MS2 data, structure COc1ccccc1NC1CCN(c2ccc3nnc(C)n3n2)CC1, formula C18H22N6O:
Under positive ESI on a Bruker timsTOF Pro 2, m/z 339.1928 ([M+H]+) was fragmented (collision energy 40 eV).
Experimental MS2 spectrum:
s [>30%]: m/z 135.0671 [C6H7N4+]	162.0781 [C7H8N5+]	189.1034 [C11H13N2O+]	216.1250 [C11H14N5+]	339.1939 [C18H23N6O+]
m [5-30%]: m/z 133.0528 [C6H5N4+]	134.0606 [C8H8NO+]	146.0607 [C9H8NO+]	163.0863	176.0963	188.0938 [C9H10N5+]	204.1253 [C10H14N5+]
